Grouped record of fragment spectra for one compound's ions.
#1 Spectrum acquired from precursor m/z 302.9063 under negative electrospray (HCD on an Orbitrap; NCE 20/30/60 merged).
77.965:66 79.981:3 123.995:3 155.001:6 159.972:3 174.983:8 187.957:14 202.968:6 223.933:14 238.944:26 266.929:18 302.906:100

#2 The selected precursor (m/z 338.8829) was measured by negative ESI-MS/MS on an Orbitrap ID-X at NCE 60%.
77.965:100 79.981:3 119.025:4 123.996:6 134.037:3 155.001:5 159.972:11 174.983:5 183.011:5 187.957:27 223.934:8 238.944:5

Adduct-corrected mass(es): 303.9136 from 302.9063 as [M-H]-; 303.9135 from 338.8829 as [M+Cl]-.
Which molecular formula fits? C6H6Cl2N2O4S2. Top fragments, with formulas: from the [M-H]- precursor, 266.929 C6H4ClN2O4S2-, 223.933 C6H4Cl2NO2S-, 187.957 C6H3ClNO2S-, 77.965 NO2S-. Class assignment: Benzenesulfonamides. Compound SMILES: NS(=O)(=O)c1cc(Cl)c(Cl)c(S(N)(=O)=O)c1. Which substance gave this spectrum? dichlorphenamide.
